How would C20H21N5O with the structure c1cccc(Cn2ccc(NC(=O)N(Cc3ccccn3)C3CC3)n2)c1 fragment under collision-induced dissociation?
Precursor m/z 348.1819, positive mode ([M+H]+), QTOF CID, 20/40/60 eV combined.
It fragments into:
abundant (>30%): 149.108 [C9H13N2+] 91.054 [C7H7+] 200.083 [C11H10N3O+] | less abundant (5-30%): 92.050 [C6H6N+] 93.057 [C6H7N+] 175.087 [C10H11N2O+] 132.081 [C9H10N+] | low abundance (<5%): 117.058 [C8H7N+] 65.039
Collision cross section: 186.4
